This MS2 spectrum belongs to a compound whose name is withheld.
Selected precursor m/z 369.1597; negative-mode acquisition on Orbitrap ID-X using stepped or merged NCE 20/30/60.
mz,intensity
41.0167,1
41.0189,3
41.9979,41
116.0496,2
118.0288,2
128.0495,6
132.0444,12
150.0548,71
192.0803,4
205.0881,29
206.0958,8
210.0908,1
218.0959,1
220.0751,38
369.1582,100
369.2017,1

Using [M-H]-, the arithmetic 369.1597 + 1.0073 gives 370.1670 Da for M.
Mass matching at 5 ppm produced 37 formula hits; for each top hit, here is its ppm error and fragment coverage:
C14H20F2N8O2 -2.0 ppm, 96%
C24H22N2O2 -3.1 ppm, 98%
C17H27N2O5P +3.3 ppm, 74%
C15H24FN6O2P -3.4 ppm, 94%
C24H22N2O2 explains the most fragment signal, so it is taken as the formula (-3.1 ppm, 15 rings plus double bonds).
Observed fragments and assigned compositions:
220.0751 C15H10NO-, loss of C9H11NO
206.0958 C15H12N-, loss of C9H9NO2
205.0881 C15H11N-, loss of C9H10NO2
192.0803 C14H10N-, loss of C10H11NO2
150.0548 C8H8NO2-, loss of C16H13N
132.0444 C8H6NO-, loss of C16H15NO
128.0495 C9H6N-, loss of C15H15NO2
41.9979 CNO-, loss of C23H21NO; cyanate
Annotation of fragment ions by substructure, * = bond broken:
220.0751 *c1ccc(C(=O)NCC(*)c2ccccc2)cc1
206.0958 *C(c1ccccc1)c1c[nH]c2ccccc12
205.0881 *C(c1ccccc1)c1c[nH]c2ccccc12
150.0548 *NC(=O)c1ccc(OC)cc1
We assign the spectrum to N-[2-(1H-indol-3-yl)-2-phenylethyl]-4-methoxybenzamide, formula C24H22N2O2, SMILES COc1ccc(C(=O)NCC(c2ccccc2)c2c[nH]c3ccccc23)cc1.
